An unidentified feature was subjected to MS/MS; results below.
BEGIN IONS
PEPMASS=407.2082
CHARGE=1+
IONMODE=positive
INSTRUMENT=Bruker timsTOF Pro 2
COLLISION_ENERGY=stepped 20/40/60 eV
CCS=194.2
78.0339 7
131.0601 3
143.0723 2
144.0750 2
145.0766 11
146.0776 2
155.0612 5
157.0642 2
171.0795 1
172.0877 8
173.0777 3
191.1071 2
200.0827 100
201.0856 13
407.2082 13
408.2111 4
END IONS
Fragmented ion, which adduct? [M+H]+
So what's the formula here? C23H26N4O3
What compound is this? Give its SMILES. CCc1c(C(=O)N2CC(Cc3cc(OC)cc(OC)c3)C2)cnn1-c1ccccn1
